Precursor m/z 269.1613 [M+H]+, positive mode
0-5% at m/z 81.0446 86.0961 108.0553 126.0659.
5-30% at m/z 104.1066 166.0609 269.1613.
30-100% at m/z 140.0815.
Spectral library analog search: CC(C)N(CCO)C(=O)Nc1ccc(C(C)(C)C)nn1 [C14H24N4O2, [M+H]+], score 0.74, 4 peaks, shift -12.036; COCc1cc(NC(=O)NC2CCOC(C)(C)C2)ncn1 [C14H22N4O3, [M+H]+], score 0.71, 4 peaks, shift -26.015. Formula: C12H20N4O3. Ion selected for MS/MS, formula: C12H21N4O3+. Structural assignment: O=C(Nc1nccc(COC)n1)NC(CO)C(C)C. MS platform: Orbitrap ID-X. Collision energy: 20% (normalized).
